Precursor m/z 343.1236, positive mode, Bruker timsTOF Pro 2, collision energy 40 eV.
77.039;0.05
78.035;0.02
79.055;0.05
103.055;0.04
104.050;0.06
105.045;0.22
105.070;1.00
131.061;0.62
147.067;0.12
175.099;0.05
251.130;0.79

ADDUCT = [M+H]+
FORMULA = C17H18N4O2S
FRAGMENTS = 175.099 C9H11N4+; 147.067 C7H7N4+; 105.070 C8H9+; 103.055 C8H7+; 79.055 C6H7+; 77.039 C6H5+
SMILES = CCn1c(-c2ccccn2)nnc1S(=O)(=O)Cc1ccc(C)cc1
